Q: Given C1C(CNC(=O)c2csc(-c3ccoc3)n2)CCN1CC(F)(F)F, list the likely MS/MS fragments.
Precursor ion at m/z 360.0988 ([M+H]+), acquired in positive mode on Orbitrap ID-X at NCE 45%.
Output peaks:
<peaks>
55.0542 (3.1)
67.0541 (4.1)
112.0367 (10.1)
138.0523 (3.3)
150.0006 (3.0)
152.0679 (2.7)
164.0163 (3.2)
164.0680 (18.2)
166.0837 (25.6)
180.0113 (32.6)
191.0272 (13.1)
196.0061 (100.0)
</peaks>
